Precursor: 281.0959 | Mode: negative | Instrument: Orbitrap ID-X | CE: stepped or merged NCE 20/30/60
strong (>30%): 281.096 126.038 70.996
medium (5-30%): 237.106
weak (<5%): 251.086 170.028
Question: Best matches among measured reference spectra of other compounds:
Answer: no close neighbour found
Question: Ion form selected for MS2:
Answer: [M-H]-
Question: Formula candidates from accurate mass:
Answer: C16H14F4 (0.0 ppm), C13H18N2O3S (-2.3 ppm), C13H21ClF2S (+4.0 ppm); 15 CHNOPSFCl formulas within 5 ppm
Question: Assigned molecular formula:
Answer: C13H18N2O3S
Question: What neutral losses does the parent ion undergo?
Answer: CO2 (carbon dioxide) to 237.106
Question: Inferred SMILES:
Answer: CCc1nc(C)c(C(=O)N2CCC(C)(C(=O)O)C2)s1
